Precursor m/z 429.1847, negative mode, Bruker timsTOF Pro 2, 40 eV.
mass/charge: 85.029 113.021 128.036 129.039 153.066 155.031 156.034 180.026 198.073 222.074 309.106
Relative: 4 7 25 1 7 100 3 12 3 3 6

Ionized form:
[M+HCOO]-
Composition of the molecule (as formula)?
C19H26F2N2O4
Q: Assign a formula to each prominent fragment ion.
180.026 C9H4F2NO-, 155.031 C8H5F2O-, 153.066 C7H9N2O2-, 128.036 C5H6NO3-, 113.021 C6H3F2-
Propose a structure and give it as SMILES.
CC(C)(C)OC(=O)NC(C)(C)C(=O)N1CCOC(c2ccc(F)c(F)c2)C1
Which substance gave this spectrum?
tert-butyl N-{1-[2-(3,4-difluorophenyl)morpholin-4-yl]-2-methyl-1-oxopropan-2-yl}carbamate
